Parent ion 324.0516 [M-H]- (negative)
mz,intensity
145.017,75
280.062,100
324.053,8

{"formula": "C17H11NO6", "rdbe": "13", "name": "2-[(1,3-dioxaindan-5-yl)methyl]-1,3-dioxo-2,3-dihydro-1H-isoindole-5-carboxylic acid", "smiles": "O=C(O)c1ccc2c(c1)C(=O)N(Cc1ccc3c(c1)OCO3)C2=O", "instrument": "Bruker timsTOF Pro 2", "collision_energy": "stepped 20/40/60 eV", "ccs": "182.1"}
